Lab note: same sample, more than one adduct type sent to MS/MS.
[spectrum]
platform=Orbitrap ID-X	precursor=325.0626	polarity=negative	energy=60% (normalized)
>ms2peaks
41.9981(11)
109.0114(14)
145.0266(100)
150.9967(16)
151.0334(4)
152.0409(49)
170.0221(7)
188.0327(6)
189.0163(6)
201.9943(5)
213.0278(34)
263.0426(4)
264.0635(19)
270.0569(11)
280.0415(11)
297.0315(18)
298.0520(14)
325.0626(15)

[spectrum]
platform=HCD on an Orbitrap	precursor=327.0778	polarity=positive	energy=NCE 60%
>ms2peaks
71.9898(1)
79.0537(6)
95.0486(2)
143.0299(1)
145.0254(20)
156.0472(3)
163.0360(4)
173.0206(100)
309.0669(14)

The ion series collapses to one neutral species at 326.0699 from 325.0626 as [M-H]-; 326.0705 from 327.0778 as [M+H]+.
Formula	C15H13F3N2OS
Fragments	from the [M+H]+ precursor, 309.0669 C15H12F3N2S+, 173.0206 C8H4F3O+, 145.0254 C7H4F3+, 79.0537 C6H7+
Smiles	O=C(Nc1nc2c(s1)CCCC2)c1cccc(C(F)(F)F)c1
